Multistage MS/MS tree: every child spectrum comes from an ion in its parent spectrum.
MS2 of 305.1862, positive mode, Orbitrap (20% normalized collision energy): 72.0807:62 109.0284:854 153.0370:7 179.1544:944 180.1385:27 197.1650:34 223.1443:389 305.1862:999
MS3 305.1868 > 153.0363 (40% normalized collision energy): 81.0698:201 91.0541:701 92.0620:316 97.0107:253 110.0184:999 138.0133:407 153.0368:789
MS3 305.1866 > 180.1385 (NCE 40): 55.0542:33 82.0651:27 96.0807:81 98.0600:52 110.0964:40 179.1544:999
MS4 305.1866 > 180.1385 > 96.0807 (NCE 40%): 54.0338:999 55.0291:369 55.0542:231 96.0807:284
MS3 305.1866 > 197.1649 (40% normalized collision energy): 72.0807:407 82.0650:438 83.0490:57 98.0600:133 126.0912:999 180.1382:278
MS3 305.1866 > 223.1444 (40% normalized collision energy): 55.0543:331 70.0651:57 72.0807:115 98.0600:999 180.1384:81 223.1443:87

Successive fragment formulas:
C17H25N2O3+ -(C6H7NO2)-> C11H18NO+ -(C5H8O)-> C6H10N+
C17H25N2O3+ -(C6H4O2)-> C11H21N2O+
C17H25N2O3+ -(C5H6O)-> C12H19N2O2+
1. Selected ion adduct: [M+H]+
2. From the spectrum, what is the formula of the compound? C17H24N2O3
3. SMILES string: Cc1occc1C(=O)N1CCC(CC(=O)N2CCCC2)CC1
